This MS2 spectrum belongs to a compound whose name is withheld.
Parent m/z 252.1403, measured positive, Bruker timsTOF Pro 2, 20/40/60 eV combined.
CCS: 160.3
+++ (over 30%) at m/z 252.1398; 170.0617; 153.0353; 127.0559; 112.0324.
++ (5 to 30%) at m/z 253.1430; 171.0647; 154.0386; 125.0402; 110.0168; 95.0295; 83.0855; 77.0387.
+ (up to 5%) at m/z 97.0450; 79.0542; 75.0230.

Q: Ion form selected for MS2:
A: [M+H]+
Q: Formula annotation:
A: C14H18FNO2
Q: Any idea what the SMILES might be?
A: COc1ccc(C(=O)NC2CCCCC2)cc1F
